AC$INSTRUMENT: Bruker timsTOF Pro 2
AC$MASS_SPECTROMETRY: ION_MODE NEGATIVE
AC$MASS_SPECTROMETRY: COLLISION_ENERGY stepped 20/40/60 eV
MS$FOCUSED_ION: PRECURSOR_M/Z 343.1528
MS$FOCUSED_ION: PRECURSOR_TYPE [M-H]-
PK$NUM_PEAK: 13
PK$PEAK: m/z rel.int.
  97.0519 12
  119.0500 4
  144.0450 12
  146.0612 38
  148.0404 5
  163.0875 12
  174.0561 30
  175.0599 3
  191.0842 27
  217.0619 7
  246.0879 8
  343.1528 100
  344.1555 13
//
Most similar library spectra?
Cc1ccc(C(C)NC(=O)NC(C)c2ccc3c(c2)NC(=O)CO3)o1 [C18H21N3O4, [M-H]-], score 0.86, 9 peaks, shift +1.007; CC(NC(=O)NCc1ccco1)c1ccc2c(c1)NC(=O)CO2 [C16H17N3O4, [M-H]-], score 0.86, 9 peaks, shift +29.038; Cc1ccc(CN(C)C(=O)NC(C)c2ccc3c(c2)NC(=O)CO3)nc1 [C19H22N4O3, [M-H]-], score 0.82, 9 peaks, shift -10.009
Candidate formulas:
C16H20N6O3 (+1.1 ppm), C15H24N2O7 (+5.0 ppm), C11H26F2N6S2 (-8.0 ppm), C13H24N6O3S (-8.7 ppm), C13H30ClN2O4P (-9.0 ppm); 58 CHNOPSFCl formulas within 10 ppm
What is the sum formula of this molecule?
C16H20N6O3
Write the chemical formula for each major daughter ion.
246.0879 C12H12N3O3-, 217.0619 C11H9N2O3-, 191.0842 C10H11N2O2-, 174.0561 C10H8NO2-, 163.0875 C9H11N2O-, 146.0612 C9H8NO-, 144.0450 C9H6NO-, 97.0519 C3H5N4-
Anyone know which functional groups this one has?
lactam, urea, benzene ring
Connectivity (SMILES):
CCn1cnnc1CNC(=O)NC(C)c1ccc2c(c1)NC(=O)CO2
Give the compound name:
3-[(4-ethyl-4H-1,2,4-triazol-3-yl)methyl]-1-[1-(3-oxo-3,4-dihydro-2H-1,4-benzoxazin-6-yl)ethyl]urea
